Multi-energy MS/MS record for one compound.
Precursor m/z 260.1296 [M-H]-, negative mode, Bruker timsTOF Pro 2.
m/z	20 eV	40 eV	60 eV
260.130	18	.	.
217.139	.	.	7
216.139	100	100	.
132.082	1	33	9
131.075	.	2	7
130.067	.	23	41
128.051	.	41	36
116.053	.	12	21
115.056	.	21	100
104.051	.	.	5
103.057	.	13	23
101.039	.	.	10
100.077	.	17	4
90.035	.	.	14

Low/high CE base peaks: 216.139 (C14H18NO-) / 115.056 (C9H7-).
1. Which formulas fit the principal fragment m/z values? 216.139 C14H18NO-, 132.082 C9H10N-, 130.067 C9H8N-, 128.051 C9H6N-, 116.053 C8H6N-, 115.056 C9H7-, 103.057 C8H7-, 101.039 C8H5-
2. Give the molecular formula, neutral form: C15H19NO3
3. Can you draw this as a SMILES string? CCC(C)C(=O)N1CCCc2c(C(=O)O)cccc21
4. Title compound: 1-(2-methylbutanoyl)-1,2,3,4-tetrahydroquinoline-5-carboxylic acid
